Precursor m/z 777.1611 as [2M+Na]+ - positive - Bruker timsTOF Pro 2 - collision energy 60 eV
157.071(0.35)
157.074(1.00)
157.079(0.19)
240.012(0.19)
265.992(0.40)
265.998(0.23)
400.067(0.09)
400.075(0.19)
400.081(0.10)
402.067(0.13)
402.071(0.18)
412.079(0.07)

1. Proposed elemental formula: C17H19N3O3S2
2. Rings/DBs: 10
3. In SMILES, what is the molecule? CC1CC(NC(=O)Nc2cccc(C3CC3)n2)c2ccsc2S1(=O)=O
